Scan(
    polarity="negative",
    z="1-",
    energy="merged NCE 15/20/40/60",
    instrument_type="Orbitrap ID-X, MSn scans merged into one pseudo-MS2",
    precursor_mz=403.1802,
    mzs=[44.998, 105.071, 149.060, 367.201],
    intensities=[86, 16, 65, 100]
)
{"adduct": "[M+Cl]-", "neutral_mass": "368.2100", "formula": "C22H28N2O3", "precursor_ion": "C22H28ClN2O3-", "class": "Benzene and substituted derivatives / Benzoic acids and derivatives", "smiles": "c1c(C)cc(C(=O)N(NC(=O)c2cccc(OC)c2C)C(C)(C)C)cc1C", "name": "Methoxyfenozide"}
